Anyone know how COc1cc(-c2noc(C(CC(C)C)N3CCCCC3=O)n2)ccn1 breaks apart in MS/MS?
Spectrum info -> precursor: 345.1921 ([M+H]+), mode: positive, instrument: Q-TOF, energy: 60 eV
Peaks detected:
picco 135.0561 int. 1.00 = C7H7N2O+
picco 103.0299 int. 0.58
picco 84.0820 int. 0.25 = C5H10N+
picco 120.0326 int. 0.16
picco 151.0511 int. 0.16
picco 98.0974 int. 0.14 = C6H12N+
picco 92.0380 int. 0.13
picco 100.0768 int. 0.08 = C5H10NO+
picco 76.0195 int. 0.08 = C5H2N+
picco 112.0767 int. 0.05 = C6H10NO+
picco 138.1285 int. 0.04 = C9H16N+
picco 119.0245 int. 0.04
picco 96.0816 int. 0.04 = C6H10N+
picco 82.0659 int. 0.03 = C5H8N+
picco 126.0922 int. 0.03 = C7H12NO+
picco 178.0620 int. 0.03 = C8H8N3O2+
picco 80.0506 int. 0.03 = C5H6N+
picco 105.0456 int. 0.03
picco 75.0115 int. 0.02 = C5HN+
picco 204.0775 int. 0.02 = C10H10N3O2+
